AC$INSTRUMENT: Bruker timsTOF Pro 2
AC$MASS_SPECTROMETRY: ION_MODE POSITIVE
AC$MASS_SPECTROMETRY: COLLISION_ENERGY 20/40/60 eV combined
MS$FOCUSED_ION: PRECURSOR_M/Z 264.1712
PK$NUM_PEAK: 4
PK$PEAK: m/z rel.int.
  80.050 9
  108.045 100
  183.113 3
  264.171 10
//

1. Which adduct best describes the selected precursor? [M+H]+
2. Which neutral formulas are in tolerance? C7H21N9S (-0.5 ppm), C14H21N3O2 (+2.1 ppm), C11H22FN3O3 (-2.3 ppm); 7 CHNOPSFCl formulas within 10 ppm
3. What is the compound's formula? C14H21N3O2
4. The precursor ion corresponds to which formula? C14H22N3O2+
5. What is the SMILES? Cn1cccc1C(=O)N1CCN(C2CCOC2)CC1
